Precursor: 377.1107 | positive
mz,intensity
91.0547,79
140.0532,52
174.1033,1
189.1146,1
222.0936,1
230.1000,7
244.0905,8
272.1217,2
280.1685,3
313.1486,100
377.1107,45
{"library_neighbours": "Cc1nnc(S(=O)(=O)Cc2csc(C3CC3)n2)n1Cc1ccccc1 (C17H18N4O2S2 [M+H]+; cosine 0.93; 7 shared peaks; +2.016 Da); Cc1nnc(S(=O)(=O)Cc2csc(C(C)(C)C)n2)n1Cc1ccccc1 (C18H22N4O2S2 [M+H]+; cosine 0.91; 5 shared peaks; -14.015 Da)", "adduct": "[M+H]+", "formula": "C17H20N4O2S2", "fragments": "140.0532 C7H10NS+; 91.0547 C7H7+", "smiles": "CCCc1nc(CS(=O)(=O)c2nnc(C)n2Cc2ccccc2)cs1", "name": "4-benzyl-3-methyl-5-[(2-propyl-1,3-thiazol-4-yl)methanesulfonyl]-4H-1,2,4-triazole", "instrument": "Bruker timsTOF Pro 2", "collision_energy": "20 eV", "ccs": "185.1"}
